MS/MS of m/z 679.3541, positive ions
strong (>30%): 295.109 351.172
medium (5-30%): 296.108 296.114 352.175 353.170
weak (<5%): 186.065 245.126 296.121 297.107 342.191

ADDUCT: [2M+Na]+
FORMULA: C16H28N2O3S
FRAGMENTS: 351.172 C16H28N2NaO3S+
RDBE: 4
SMILES: CC(C)(C)S(=O)CCNC(=O)C1CCCN(C(=O)C2CC2)C1
INSTRUMENT: Bruker timsTOF Pro 2
COLLISION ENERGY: 40 eV
CCS: 257.6
